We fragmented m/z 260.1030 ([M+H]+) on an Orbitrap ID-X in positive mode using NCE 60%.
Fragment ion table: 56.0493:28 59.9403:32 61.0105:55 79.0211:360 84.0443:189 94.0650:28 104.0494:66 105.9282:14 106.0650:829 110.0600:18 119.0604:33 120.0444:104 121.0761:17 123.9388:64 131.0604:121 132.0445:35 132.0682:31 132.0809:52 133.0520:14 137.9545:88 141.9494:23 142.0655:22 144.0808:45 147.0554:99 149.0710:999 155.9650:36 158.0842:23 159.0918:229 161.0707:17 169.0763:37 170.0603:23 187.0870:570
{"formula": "C13H13N3O3", "groups": "lactam, imide, aniline nitrogen, benzene ring", "smiles": "Nc1cccc2c1CN(C1CCC(=O)NC1=O)C2=O", "name": "Lenalidomide"}
